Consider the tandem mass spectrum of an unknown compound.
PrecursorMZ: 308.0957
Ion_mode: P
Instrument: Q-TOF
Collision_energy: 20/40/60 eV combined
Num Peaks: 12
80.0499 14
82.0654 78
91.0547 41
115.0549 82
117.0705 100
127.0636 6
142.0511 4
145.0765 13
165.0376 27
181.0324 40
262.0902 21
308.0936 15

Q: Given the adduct [M+H]+, what is the neutral mass? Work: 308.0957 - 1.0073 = 307.0884 Da.
Exam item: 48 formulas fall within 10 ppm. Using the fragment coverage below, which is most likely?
C15H17NO4S +1.9 ppm, 97%
C11H16F2N3O3P -4.3 ppm, 100%
C9H18N5O3PS +5.3 ppm, 100%
C8H14FN7O3S +7.0 ppm, 100%
Parsimony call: C15H17NO4S (+1.9 ppm, RDBE 8) beats C11H16F2N3O3P, which covers the fragments equally but needs more heteroatom kinds.
Peak-by-peak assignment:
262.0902 C14H16NO2S+, loss of formic acid (or H2O + CO) (CH2O2)
181.0324 C9H9O2S+, loss of C6H9NO2
165.0376 C9H9OS+, loss of C6H9NO3
127.0636 C6H9NO2+, loss of C9H9O2S
117.0705 C9H9+, loss of C6H9NO4S
115.0549 C9H7+, loss of C6H11NO4S
91.0547 C7H7+, loss of C8H11NO4S; benzyl/tropylium
82.0654 C5H8N+, loss of C10H10O4S
80.0499 C5H6N+, loss of C10H12O4S
Cleaved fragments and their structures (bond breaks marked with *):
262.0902 *C(CCC#C)NS(=O)(=O)c1ccc2c(c1)CCC2
181.0324 *S(=O)(=O)c1ccc2c(c1)CCC2
127.0636 *NC(CCC#C)C(=O)O
117.0705 *c1ccc2c(c1)CCC2
Identified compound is (2S)-2-(2,3-dihydro-1H-indene-5-sulfonamido)hex-5-ynoic acid; C15H17NO4S; C#CCCC(NS(=O)(=O)c1ccc2c(c1)CCC2)C(=O)O
